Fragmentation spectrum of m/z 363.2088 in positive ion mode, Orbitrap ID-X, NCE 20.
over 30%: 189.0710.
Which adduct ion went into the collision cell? [M+H]+. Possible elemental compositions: C12H29ClF2N6O2 (+1.8 ppm), C20H27FN2O3 (+2.6 ppm), C12H26N8O5 (-3.0 ppm), C17H32Cl2N4 (+3.1 ppm), C17H31ClF4O (+4.3 ppm); 24 CHNOPSFCl formulas within 5 ppm. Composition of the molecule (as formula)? C20H27FN2O3. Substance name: 1-({[5-(4-fluoro-2-methylphenyl)furan-2-yl]methyl}amino)-2-methyl-3-(morpholin-4-yl)propan-2-ol. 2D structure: Cc1cc(F)ccc1-c1ccc(CNCC(C)(O)CN2CCOCC2)o1.
